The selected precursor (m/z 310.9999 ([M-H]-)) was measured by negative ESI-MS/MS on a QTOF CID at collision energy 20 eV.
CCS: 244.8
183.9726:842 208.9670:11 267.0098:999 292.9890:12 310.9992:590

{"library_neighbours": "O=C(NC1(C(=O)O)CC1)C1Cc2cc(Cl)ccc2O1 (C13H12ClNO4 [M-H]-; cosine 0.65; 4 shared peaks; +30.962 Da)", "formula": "C13H10Cl2N2O3", "precursor_ion": "C13H9Cl2N2O3-", "fragments": "267.0098 C12H9Cl2N2O-; 183.9726 C8H4Cl2N-", "neutral_losses": "CO2 (carbon dioxide) to 267.0098", "groups": "carboxylic acid, amide, benzene ring, indole, aryl chloride", "name": "1-(3,5-dichloro-1H-indole-2-amido)cyclopropane-1-carboxylic acid", "smiles": "O=C(NC1(C(=O)O)CC1)c1[nH]c2ccc(Cl)cc2c1Cl"}
